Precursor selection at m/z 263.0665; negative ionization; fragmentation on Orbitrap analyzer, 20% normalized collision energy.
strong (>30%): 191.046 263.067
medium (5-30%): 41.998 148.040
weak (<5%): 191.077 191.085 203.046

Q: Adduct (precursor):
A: [M-H]-
Q: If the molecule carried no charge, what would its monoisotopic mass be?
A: 264.0746
Q: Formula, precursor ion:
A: C12H11N2O5-
Q: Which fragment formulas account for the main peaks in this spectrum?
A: 191.046 C9H7N2O3-; 148.040 C8H6NO2-; 41.998 CNO-
Q: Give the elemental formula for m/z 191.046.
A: C9H7N2O3-
Q: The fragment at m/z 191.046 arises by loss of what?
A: C3H4O2
Q: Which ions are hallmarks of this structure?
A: 41.998 = cyanate
Q: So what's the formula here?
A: C12H12N2O5
Q: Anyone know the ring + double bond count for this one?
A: 8
Q: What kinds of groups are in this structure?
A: carboxylic acid; amide; lactam; benzene ring
Q: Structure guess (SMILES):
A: O=C(O)CCNC(=O)c1ccc2c(c1)OCC(=O)N2
